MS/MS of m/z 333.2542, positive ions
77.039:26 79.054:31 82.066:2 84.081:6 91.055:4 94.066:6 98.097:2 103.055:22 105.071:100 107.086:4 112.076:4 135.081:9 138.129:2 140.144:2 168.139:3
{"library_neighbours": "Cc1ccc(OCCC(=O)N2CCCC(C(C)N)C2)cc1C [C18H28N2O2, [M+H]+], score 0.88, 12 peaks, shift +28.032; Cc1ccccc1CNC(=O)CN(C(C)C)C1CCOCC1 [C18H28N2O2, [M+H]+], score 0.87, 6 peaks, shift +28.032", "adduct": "[M+H]+", "formula": "C20H32N2O2", "smiles": "COc1ccc(C)cc1CN(C)C(=O)C1CCN(CC(C)C)CC1", "instrument": "Bruker timsTOF Pro 2", "collision_energy": "60 eV", "ccs": "184.6"}
